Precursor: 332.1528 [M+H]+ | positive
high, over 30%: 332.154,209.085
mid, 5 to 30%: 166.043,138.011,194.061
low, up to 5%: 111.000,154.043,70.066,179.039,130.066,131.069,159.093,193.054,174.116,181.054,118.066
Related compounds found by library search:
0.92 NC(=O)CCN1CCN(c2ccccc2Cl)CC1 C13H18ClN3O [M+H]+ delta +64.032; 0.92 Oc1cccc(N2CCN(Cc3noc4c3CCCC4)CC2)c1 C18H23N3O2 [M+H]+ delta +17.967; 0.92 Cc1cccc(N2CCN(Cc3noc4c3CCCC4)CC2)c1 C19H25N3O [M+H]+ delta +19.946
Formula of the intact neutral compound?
C18H22ClN3O
Functional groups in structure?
tertiary amine; aniline nitrogen; benzene ring; piperazine; aryl chloride
Tentative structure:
Clc1ccccc1N1CCN(Cc2noc3c2CCCC3)CC1
What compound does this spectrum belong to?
3-{[4-(2-chlorophenyl)piperazin-1-yl]methyl}-4,5,6,7-tetrahydro-1,2-benzoxazole
Instrument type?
Bruker timsTOF Pro 2
Energy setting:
20/40/60 eV combined
Collision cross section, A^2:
183.4
